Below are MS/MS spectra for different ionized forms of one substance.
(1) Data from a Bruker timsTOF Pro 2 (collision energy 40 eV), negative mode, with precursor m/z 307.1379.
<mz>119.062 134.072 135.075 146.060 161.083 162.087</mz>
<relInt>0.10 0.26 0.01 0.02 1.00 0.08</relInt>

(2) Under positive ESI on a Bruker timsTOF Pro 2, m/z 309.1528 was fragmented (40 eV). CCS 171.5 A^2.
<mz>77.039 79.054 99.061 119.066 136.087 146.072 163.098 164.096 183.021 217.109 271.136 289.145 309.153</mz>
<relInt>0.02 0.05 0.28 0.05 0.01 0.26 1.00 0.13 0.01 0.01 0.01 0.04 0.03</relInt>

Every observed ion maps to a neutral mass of 308.1452 from 307.1379 as [M-H]-; 308.1455 from 309.1528 as [M+H]+.
Question: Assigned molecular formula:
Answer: C15H18F2N4O
Question: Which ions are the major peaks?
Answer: from the [M+H]+ precursor, 163.098 C8H11N4+; 146.072 C8H8N3+; 119.066 C6H9F2+; 99.061 C6H8F+; 79.054 C6H7+
Question: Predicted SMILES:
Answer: Cc1[nH]c2ncnc(NC(=O)C3CCC(F)(F)CC3)c2c1C
Question: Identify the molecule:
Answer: N-{5,6-dimethyl-7H-pyrrolo[2,3-d]pyrimidin-4-yl}-4,4-difluorocyclohexane-1-carboxamide
